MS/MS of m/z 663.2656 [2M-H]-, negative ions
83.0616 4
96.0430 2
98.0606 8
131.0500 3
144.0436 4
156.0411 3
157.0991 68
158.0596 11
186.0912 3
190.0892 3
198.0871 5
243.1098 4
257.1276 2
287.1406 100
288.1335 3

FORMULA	C17H20N2O5
FRAGMENTS	287.1406 C16H19N2O3-, 158.0596 C10H8NO-, 157.0991 C7H13N2O2-, 144.0436 C9H6NO-, 98.0606 C5H8NO-
SMILES	c12ccc(CN3CCOC(CNC(C)=O)C3)cc1cc(C(=O)O)o2
INSTRUMENT	Bruker timsTOF Pro 2
COLLISION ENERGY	60 eV
CCS	258.9
